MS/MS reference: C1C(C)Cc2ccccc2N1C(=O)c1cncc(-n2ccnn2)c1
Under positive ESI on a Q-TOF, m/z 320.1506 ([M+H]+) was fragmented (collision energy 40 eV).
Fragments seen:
290.1292 39
276.1131 25
252.1245 21
251.1170 46
250.0993 20
249.0902 13
248.0822 15
235.0814 14
225.1028 22
210.0781 21
209.0713 20
181.0774 13
147.0557 100
146.0967 59
145.0397 27
119.0608 24
117.0449 44
92.0498 18
79.0417 20
78.0340 17
Ion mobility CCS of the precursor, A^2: 179.2
